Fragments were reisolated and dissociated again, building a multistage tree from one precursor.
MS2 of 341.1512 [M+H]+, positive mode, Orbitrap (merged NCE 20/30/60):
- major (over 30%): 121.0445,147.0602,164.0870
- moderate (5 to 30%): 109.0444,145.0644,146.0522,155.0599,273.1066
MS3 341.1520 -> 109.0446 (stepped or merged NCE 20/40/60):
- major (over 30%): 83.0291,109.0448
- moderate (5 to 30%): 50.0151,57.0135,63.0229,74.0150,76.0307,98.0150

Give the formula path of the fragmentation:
C17H18FN6O+ -(C10H12N6O)-> C7H6F+
Formula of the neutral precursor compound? C17H17FN6O. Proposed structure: Cn1cc(-c2cn(C(C(=O)NC3CC3)c3ccc(F)cc3)nn2)cn1.
